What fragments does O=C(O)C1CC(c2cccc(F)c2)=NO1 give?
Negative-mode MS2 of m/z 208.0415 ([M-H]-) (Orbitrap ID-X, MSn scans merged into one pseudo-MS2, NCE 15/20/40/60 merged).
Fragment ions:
abundant, > 30 %	41.0028 [C2HO-],43.0185 [C2H3O-]
less abundant, 5–30 %	164.0512 [C9H7FNO-],208.0408 [C10H7FNO3-]
